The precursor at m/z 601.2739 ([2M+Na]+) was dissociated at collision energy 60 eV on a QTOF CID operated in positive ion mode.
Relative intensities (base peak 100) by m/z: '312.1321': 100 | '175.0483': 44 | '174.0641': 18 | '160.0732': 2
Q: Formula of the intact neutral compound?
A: C15H19N3O3
Q: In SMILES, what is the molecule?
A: O=C(NC1C2CCC(C2)C1C(=O)O)c1cc2n(n1)CCC2
Q: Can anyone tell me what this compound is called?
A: rac-(1R,2S,3R,4S)-3-{4H,5H,6H-pyrrolo[1,2-b]pyrazole-2-amido}bicyclo[2.2.1]heptane-2-carboxylic acid
